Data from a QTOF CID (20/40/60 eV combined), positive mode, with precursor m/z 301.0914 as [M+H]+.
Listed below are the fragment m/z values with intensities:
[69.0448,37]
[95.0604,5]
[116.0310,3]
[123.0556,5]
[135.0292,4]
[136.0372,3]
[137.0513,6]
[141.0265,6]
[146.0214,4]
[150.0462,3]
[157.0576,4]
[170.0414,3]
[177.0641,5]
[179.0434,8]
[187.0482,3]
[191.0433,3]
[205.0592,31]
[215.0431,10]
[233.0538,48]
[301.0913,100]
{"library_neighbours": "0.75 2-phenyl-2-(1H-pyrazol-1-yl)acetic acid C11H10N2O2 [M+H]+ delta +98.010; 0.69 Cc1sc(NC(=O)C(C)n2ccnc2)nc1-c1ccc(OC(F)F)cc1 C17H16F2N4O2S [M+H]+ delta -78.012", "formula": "C12H11F3N4O2", "smiles": "c1c(C(F)(F)F)c[nH]c(=O)c1NC(=O)C(C)n1ccnc1"}
